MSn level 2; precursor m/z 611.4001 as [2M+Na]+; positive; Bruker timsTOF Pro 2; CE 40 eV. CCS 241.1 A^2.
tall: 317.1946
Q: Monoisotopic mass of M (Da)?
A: 294.2056
Q: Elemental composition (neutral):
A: C15H26N4O2
Q: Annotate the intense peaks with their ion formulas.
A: 317.1946 C15H26N4NaO2+
